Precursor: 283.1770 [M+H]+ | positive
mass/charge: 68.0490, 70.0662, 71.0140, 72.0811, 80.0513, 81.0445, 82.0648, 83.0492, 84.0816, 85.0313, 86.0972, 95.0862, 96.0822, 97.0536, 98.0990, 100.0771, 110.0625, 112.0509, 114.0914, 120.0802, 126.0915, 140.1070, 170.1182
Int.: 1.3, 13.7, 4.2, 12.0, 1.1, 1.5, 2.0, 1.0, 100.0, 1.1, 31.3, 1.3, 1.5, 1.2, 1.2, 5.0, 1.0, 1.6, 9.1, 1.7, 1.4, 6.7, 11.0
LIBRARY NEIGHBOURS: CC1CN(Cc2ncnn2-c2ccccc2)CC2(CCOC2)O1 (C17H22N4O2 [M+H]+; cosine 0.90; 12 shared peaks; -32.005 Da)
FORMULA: C13H22N4O3
PRECURSOR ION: C13H23N4O3+
FRAGMENTS: 86.0972 C5H12N+; 84.0816 C5H10N+; 70.0662 C4H8N+
DIAGNOSTIC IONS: 100.0771 = methylene-morpholinium
SMILES: CC1CN(Cc2nc(N(C)C)no2)CC2(CCOC2)O1
NAME: N,N-dimethyl-5-({7-methyl-2,6-dioxa-9-azaspiro[4.5]decan-9-yl}methyl)-1,2,4-oxadiazol-3-amine
INSTRUMENT: Bruker timsTOF Pro 2
COLLISION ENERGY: 60 eV
